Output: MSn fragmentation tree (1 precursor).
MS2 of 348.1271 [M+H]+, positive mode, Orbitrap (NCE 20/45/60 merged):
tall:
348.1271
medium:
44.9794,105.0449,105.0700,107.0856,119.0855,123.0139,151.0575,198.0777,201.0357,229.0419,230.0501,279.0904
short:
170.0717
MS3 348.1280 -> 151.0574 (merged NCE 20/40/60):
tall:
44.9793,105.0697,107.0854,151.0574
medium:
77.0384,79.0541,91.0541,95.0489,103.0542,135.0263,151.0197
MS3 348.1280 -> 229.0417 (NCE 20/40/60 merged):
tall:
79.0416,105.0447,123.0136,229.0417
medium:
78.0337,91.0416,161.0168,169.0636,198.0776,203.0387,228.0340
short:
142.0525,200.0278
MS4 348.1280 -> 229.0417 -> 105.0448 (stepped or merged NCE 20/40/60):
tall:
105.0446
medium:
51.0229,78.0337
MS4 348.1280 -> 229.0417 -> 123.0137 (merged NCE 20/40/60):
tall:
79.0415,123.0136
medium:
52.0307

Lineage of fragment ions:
C19H18N5S+ -(C10H7N5)-> C9H11S+
C19H18N5S+ -(C9H11)-> C10H7N5S+
{"formula": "C19H17N5S", "smiles": "Cc1ccc(C)c(CSc2ccc3nnc(-c4cccnc4)n3n2)c1"}
